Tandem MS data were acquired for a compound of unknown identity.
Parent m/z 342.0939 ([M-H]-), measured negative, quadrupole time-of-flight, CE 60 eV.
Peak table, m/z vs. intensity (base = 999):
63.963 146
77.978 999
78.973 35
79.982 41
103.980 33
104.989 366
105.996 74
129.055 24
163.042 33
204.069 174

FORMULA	C16H22ClNO3S
SMILES	O=S(=O)(CC1CCOCC1)NC1CC(c2ccc(Cl)cc2)C1
NAME	1-(oxan-4-yl)-N-[(1r,3r)-3-(4-chlorophenyl)cyclobutyl]methanesulfonamide
